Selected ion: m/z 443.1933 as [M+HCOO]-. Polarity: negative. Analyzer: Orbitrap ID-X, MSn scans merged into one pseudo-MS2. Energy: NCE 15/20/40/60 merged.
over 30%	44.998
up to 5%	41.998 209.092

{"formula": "C21H26N4O4", "precursor_ion": "C22H27N4O6-", "smiles": "COc1ccc(CNC(=O)NCC(c2ccco2)n2nc(C)cc2C)cc1OC"}
